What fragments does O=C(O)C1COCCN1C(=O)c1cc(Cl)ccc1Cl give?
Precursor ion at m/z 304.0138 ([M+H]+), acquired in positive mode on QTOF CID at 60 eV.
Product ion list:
74.017(6%) [C6H2+] 99.000(2%) 108.985(34%) [C6H2Cl+] 144.961(100%) [C6H3Cl2+]
172.957(28%) [C7H3Cl2O+] 172.967(20%)
Ion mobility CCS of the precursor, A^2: 160.9
